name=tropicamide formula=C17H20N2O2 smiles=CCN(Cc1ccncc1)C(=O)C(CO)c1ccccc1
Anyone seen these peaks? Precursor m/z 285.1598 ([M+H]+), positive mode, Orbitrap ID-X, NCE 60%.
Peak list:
abundant: m/z 93.0569 107.0599 80.0490 103.0538
less abundant: m/z 135.0912 91.0538 108.0677 58.0648 92.0491 79.0538 118.0645 121.0642 94.0649
low abundance: m/z 182.0960 95.0487
